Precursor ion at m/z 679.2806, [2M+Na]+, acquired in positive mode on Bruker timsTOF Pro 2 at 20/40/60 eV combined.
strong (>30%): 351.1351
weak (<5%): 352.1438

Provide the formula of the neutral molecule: C16H17FN6O. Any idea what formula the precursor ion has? C32H34F2N12NaO2+.
